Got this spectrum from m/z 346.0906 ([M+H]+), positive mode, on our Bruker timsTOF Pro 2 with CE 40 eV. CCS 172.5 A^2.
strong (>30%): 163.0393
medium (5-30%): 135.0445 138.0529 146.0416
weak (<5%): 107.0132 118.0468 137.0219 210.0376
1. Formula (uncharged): C15H14F3NO5
2. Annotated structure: O=C(c1ccc2c(c1)OCCO2)N1CCC(C(=O)O)(C(F)(F)F)C1
3. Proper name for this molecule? 1-(2,3-dihydro-1,4-benzodioxine-6-carbonyl)-3-(trifluoromethyl)pyrrolidine-3-carboxylic acid
